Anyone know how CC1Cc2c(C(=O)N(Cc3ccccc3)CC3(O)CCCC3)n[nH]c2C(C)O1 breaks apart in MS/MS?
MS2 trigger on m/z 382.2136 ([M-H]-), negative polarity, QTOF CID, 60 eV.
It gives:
91.019 15
106.042 4
107.062 100 C6H7N2-
134.049 21 C7H6N2O-
135.057 11 C7H7N2O-
162.067 7 C8H8N3O-
223.088 27 C14H11N2O-
254.130 19 C15H16N3O-
Collision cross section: 201.8
